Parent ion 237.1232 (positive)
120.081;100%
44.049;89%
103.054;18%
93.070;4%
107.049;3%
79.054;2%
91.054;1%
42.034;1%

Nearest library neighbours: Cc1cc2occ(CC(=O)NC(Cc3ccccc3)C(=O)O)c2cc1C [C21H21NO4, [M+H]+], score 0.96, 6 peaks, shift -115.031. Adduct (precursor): [M+H]+. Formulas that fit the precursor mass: C10H18F2N2S (+0.2 ppm), C12H16N2O3 (-0.7 ppm), C7H17ClN6O (+2.9 ppm), C6H17N6O2P (+3.7 ppm). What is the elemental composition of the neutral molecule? C12H16N2O3. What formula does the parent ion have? C12H17N2O3+. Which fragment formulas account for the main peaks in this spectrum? 120.081 C8H10N+; 103.054 C8H7+; 44.049 C2H6N+. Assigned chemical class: Amino acids, peptides, and analogues. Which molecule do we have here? Ala-phe. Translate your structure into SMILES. CC(N)C(=O)NC(Cc1ccccc1)C(=O)O. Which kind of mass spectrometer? Orbitrap ID-X. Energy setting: 60% (normalized).
